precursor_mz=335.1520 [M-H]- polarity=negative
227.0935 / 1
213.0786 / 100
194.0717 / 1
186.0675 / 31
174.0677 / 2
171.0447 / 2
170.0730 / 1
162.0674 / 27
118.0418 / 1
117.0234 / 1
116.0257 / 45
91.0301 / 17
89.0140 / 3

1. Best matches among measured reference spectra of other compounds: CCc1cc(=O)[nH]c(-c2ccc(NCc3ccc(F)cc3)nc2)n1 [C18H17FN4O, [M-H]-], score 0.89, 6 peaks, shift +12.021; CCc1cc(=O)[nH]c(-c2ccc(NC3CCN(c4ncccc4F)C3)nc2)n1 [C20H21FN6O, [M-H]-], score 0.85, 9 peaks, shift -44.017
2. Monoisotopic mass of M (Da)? 336.1586
3. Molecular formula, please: C19H20N4O2
4. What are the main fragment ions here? 213.0786 C11H9N4O-, 186.0675 C10H8N3O-, 91.0301 C5H3N2-, 89.0140 C5HN2-
5. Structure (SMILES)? COc1cccc(CNc2ccc(-c3nc(C)c(C)c(=O)[nH]3)cn2)c1
6. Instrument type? Bruker timsTOF Pro 2
7. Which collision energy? 60 eV
8. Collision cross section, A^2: 192.5
